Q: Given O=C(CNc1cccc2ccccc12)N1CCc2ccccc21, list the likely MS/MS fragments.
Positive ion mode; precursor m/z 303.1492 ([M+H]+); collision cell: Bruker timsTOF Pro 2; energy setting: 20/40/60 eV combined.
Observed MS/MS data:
W (up to 5%): [303.149 [C20H19N2O+],155.072 [C11H9N+],154.066 [C11H8N+]]
M (5 to 30%): [143.073 [C10H9N+],128.062 [C10H8+],127.055 [C10H7+],120.081 [C8H10N+]]
S (over 30%): [156.081 [C11H10N+],129.070 [C10H9+]]
